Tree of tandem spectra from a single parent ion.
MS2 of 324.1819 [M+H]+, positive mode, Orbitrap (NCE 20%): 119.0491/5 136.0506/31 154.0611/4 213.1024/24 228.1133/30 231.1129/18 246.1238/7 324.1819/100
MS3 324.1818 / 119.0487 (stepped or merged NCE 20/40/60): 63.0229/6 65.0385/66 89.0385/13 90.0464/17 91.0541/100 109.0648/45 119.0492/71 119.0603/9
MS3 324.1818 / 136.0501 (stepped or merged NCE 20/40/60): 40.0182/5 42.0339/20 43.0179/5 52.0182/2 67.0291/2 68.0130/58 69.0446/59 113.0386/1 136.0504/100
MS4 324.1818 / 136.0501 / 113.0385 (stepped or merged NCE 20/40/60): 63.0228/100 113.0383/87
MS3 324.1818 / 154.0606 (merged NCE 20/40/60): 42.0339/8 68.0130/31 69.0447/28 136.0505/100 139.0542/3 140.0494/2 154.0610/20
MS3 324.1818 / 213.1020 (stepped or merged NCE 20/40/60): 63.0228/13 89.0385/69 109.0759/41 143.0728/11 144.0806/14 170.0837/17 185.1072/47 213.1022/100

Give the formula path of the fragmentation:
C18H22N5O+, minus C10H15N5 gives C8H7O+
C18H22N5O+, minus C12H16N2 gives C6H6N3O+
C18H22N5O+, minus C5H9N3 gives C13H13N2O+
Q: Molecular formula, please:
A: C18H21N5O
Q: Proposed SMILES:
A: Cc1cc(C)n(Cc2cccc(C(=O)Nc3c(C)n[nH]c3C)c2)n1
